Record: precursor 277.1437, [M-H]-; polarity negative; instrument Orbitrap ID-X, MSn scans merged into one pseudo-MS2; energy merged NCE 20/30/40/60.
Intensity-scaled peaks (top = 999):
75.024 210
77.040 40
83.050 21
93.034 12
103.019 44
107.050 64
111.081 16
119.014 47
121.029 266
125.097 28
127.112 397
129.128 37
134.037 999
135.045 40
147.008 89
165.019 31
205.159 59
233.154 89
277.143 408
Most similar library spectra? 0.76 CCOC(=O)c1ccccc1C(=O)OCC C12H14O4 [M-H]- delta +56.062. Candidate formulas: C11H23ClN4O2 (+0.1 ppm), C17H23FS (+1.9 ppm), C14H24F2OS (-2.2 ppm), C9H19FN6O3 (+2.6 ppm), C16H22O4 (-3.0 ppm); 6 CHNOPSFCl formulas within 5 ppm. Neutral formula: C16H22O4. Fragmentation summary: 134.037 C8H6O2-, 127.112 C8H15O-, 121.029 C7H5O2-. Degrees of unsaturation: 6. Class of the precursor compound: Benzoic acids and derivatives. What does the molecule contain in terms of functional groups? carboxylic acid; ester; benzene ring. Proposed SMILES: C(CC)(CCCC)COC(=O)c1ccccc1C(=O)O. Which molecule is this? 2-[(2~{S})-2-ethylhexoxy]carbonylbenzoic acid. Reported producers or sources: Eichhornia crassipes, Artemisia baldshuanica.
